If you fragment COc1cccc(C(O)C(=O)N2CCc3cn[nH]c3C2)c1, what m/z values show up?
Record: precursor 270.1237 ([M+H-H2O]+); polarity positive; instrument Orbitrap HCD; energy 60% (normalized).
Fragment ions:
{"peakList": [[65.0387, 4, "C5H5+"], [67.0542, 4, "C5H7+"], [68.0496, 6, "C4H6N+"], [80.0496, 7, "C5H6N+"], [91.0544, 21, "C7H7+"], [94.0653, 4, "C6H8N+"], [95.0494, 6, "C6H7O+"], [95.0606, 21, "C5H7N2+"], [96.0448, 4, "C5H6NO+"], [105.0451, 9, "C6H5N2+"], [117.0577, 6, "C8H7N+"], [121.0652, 36, "C8H9O+"], [122.0717, 100, "C6H8N3+"], [133.0527, 9, "C8H7NO+"], [148.0762, 11, "C9H10NO+"]]}
